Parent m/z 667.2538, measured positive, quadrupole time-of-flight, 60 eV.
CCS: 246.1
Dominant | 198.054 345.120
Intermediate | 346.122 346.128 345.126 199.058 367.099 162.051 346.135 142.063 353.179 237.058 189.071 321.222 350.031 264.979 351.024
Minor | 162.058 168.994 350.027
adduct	[2M+Na]+
formula	C19H18N2O3
fragments	198.054 C12H8NO2+; 142.063 C8H9NNa+
rdbe	12
smiles	O=C(Cc1c[nH]c2ccccc12)NC(Cc1ccccc1)C(=O)O
name	indole-3-acetyl-phenylalanine
